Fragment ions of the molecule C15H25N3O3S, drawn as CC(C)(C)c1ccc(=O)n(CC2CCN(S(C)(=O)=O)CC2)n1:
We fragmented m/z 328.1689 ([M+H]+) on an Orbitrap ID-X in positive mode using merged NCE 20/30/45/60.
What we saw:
69.0698 11
96.0806 10
97.0885 7
98.0963 23
108.0112 8
153.1022 8
176.0740 100
328.1687 82
